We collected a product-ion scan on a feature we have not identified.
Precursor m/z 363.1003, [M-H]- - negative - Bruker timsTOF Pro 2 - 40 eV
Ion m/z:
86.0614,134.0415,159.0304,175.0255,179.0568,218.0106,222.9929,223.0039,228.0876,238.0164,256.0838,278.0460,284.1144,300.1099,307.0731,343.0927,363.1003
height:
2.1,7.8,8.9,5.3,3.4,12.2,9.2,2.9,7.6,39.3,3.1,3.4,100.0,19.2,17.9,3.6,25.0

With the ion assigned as [M-H]-, the free molecule has mass 363.1003 + 1.0073 = 364.1076.
129 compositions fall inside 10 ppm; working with C15H19F3N2O3S (+2.0 ppm; RDBE 6).
Working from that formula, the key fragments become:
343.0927 C15H17F2N2O3S-, loss of hydrogen fluoride (FH)
307.0731 C12H14F3N2O2S-, loss of C3H4O
284.1144 C14H15F3N2O-, loss of CH3O2S
238.0164 C8H7F3NO2S-, loss of C7H11NO
Annotated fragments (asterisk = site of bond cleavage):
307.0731 *N1CCC(Nc2ccc(S(C)(=O)=O)cc2C(F)(F)F)C1
284.1144 *c1ccc(NC2CCN(C(=O)CC)C2)c(C(F)(F)F)c1
238.0164 *Nc1ccc(S(C)(=O)=O)cc1C(F)(F)F
This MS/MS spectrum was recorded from CCC(=O)N1CCC(Nc2ccc(S(C)(=O)=O)cc2C(F)(F)F)C1, which has the formula C15H19F3N2O3S.
